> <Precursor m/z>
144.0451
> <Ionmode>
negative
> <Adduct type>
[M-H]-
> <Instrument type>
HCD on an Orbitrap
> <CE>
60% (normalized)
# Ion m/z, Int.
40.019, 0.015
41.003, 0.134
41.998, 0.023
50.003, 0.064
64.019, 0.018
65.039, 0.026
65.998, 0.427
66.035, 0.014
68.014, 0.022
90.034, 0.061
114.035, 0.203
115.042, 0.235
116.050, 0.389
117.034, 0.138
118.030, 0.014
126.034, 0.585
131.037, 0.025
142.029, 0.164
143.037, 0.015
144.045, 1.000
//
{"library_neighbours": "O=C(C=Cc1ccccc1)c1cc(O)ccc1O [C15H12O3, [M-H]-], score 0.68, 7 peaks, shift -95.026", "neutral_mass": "145.0528", "formula": "C9H7NO", "class": "Indoles", "smiles": "O=Cc1c[nH]c2ccccc12", "name": "INDOLE-3-CARBOXALDEHYDE", "reported_from": "Isatis tinctoria, Taraxacum mongolicum, Taraxacum formosanum, Streptomyces antibioticus, among others"}
